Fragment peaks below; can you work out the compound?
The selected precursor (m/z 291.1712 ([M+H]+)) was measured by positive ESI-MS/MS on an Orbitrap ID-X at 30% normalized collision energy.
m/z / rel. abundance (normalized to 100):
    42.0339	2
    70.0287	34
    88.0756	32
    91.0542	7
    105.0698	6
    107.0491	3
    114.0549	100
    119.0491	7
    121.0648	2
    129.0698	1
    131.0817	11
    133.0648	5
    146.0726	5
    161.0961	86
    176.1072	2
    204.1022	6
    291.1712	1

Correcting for [M+H]+, the parent compound comes out at 291.1712 - 1.0073 = 290.1639 Da.
At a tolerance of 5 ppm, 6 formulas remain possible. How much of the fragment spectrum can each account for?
C9H22N8OS +0.7 ppm, 30%
C13H23FN2O4 -0.9 ppm, 58%
C16H22N2O3 +3.0 ppm, 100%
With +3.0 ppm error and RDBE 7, C16H22N2O3 fits the fragments better than the alternatives.
Peak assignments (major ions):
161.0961 C11H13O+, loss of C5H10N2O2
131.0817 C5H11N2O2+, loss of C11H12O
114.0549 C5H8NO2+, loss of C11H15NO
88.0756 C4H10NO+, loss of C12H13NO2
70.0287 C3H4NO+, loss of C13H19NO2
Correct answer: COc1ccccc1C1(CNC(=O)N2CCOCC2)CC1 with formula C16H22N2O3
